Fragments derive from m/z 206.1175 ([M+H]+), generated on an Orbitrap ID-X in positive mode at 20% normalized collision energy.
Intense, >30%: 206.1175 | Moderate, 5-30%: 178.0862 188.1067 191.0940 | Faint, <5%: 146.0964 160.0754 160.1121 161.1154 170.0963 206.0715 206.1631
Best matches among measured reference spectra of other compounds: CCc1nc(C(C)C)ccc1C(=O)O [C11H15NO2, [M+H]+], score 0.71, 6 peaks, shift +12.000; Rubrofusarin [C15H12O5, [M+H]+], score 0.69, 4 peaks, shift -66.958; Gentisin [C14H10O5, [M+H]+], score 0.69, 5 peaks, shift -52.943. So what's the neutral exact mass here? 205.1103. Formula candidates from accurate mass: C12H15NO2 (-0.3 ppm), C5H15N7S (-3.6 ppm), C7H16ClN5 (+3.9 ppm). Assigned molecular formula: C12H15NO2. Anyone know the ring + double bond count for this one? 6. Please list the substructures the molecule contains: carboxylic acid, aniline nitrogen, benzene ring. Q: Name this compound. 2-(1-methyl-1,2,3,4-tetrahydroquinolin-6-yl)acetic acid. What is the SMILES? CN1CCCc2cc(CC(=O)O)ccc21.
